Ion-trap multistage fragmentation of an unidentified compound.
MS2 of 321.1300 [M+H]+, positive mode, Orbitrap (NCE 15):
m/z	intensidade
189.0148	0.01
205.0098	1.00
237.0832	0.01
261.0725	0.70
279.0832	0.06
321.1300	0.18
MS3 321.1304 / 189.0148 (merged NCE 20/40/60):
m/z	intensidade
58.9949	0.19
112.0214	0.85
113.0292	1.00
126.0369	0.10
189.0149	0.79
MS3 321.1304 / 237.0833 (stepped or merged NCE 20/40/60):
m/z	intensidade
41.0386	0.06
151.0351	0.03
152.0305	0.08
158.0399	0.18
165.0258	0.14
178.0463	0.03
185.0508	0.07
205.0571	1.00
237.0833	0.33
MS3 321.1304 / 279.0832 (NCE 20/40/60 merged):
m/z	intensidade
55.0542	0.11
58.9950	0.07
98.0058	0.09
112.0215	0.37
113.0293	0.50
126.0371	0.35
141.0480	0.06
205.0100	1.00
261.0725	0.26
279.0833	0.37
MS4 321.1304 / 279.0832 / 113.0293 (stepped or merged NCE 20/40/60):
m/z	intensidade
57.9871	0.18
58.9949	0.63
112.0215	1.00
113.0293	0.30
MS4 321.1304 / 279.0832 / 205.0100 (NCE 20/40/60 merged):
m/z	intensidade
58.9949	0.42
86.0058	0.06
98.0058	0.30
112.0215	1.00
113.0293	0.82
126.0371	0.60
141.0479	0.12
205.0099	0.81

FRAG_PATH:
C13H25N2O3S2+, minus C7H16O2 gives C6H9N2OS2+
C13H25N2O3S2+, minus C3H6 gives C10H19N2O3S2+, minus C5H12NO3S gives C5H7NS+
C13H25N2O3S2+, minus C3H6 gives C10H19N2O3S2+, minus C4H10O gives C6H9N2O2S2+
Formula	C13H24N2O3S2
Smiles	CC(C)OC(C)(C)CS(=O)(=O)NCC(C)c1nccs1
